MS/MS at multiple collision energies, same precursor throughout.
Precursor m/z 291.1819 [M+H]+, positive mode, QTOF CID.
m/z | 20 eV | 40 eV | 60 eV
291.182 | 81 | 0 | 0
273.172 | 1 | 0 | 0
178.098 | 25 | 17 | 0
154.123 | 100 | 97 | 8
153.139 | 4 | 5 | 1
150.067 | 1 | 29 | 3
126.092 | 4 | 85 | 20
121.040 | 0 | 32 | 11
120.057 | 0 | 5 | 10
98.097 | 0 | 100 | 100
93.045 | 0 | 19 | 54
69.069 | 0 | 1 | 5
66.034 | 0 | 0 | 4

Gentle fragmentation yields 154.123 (C9H16NO+) as the main ion, while stronger fragmentation makes 98.097 (C6H12N+) the main ion.
{"fragments": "178.098 C9H12N3O+, 154.123 C9H16NO+, 150.067 C7H8N3O+, 126.092 C7H12NO+, 121.040 C6H5N2O+, 98.097 C6H12N+, 93.045 C5H5N2+", "formula": "C15H22N4O2", "name": "5-methyl-N-[3-(2-oxoazepan-1-yl)propyl]pyrazine-2-carboxamide", "smiles": "C1CCCN(CCCNC(=O)c2cnc(C)cn2)C(=O)C1"}
